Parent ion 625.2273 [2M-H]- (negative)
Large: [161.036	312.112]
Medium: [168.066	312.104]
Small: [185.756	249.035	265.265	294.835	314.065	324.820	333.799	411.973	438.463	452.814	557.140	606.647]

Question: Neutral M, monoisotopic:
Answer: 313.1175
Question: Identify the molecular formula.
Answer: C15H15N5O3
Question: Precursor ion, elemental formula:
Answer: C30H29N10O6-
Question: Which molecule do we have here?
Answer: 3-(2,4-dioxo-1,2,3,4-tetrahydroquinazolin-1-yl)-N-(3-methyl-1H-pyrazol-5-yl)propanamide
Question: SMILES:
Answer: Cc1cc(NC(=O)CCn2c(=O)[nH]c(=O)c3ccccc32)[nH]n1
Question: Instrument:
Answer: Bruker timsTOF Pro 2
Question: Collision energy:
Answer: stepped 20/40/60 eV
Question: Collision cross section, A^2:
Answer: 283.4
